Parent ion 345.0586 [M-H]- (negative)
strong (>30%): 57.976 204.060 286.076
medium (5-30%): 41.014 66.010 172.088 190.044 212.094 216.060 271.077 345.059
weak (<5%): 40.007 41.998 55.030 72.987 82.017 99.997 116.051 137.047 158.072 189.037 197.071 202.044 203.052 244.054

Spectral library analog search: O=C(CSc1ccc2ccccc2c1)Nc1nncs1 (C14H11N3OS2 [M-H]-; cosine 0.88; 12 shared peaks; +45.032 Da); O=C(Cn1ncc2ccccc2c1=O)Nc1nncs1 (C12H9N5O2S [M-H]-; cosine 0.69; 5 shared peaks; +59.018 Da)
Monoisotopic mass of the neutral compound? 346.0671
Which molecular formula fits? C14H14N6OS2
Note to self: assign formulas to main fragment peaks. 216.060 C11H10N3S-, 204.060 C10H10N3S-, 190.044 C9H8N3S-, 172.088 C10H10N3-, 57.976 CNS-
Give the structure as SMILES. Cn1c(Cc2ccccc2)nnc1SCC(=O)Nc1nncs1
Instrument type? Orbitrap ID-X, MSn scans merged into one pseudo-MS2
Collision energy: stepped or merged NCE 20/30/40/60
